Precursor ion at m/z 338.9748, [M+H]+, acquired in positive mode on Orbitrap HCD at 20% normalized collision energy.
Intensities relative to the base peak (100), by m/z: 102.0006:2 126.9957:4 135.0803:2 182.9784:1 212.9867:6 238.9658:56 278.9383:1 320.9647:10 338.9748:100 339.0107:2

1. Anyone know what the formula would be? C14H8Cl2N2O2S
2. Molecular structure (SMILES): O=C(Nc1nccs1)c1ccc(-c2ccc(Cl)cc2Cl)o1
